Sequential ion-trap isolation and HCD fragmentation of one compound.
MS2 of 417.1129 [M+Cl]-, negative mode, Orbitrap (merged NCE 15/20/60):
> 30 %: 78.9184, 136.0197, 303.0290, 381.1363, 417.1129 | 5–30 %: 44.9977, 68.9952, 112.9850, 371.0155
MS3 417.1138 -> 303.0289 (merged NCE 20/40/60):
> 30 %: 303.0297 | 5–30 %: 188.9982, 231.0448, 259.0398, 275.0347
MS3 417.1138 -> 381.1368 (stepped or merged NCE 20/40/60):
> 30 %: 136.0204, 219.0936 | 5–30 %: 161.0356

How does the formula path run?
C20H19ClFN4O3- -(ClH)-> C20H18FN4O3-
Best-fit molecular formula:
C20H19FN4O3
Proposed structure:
O=C(NCC(=O)N1CCC(c2noc3cc(F)ccc23)CC1)c1cccnc1
